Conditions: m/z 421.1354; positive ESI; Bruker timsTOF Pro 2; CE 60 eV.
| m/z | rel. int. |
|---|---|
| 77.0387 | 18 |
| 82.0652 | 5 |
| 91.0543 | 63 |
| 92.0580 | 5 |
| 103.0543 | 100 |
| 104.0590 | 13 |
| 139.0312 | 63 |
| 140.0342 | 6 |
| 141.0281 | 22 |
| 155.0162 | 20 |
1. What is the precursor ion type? [M+H]+
2. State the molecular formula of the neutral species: C21H25ClN2O3S
3. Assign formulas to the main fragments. 155.0162 C7H7O2S+; 139.0312 C8H8Cl+; 103.0543 C8H7+; 91.0543 C7H7+; 82.0652 C5H8N+; 77.0387 C6H5+
4. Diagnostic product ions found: 91.0543 = benzyl/tropylium, 77.0387 = phenyl
5. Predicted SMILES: O=S(=O)(c1ccc(C)cc1)N1CCC(C(=O)NC(C)c2ccc(Cl)cc2)CC1
